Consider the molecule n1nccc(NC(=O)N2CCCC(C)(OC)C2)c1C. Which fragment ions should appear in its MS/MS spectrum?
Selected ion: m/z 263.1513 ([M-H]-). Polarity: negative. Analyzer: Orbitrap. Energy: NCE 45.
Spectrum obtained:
41.998:617 (CNO-)
65.014:40 (C3HN2-)
65.998:56 (C3NO-)
93.045:74 (C5H5N2-)
108.056:1000 (C5H6N3-)
134.035:743 (C6H4N3O-)
231.124:339 (C12H15N4O-)
263.152:40
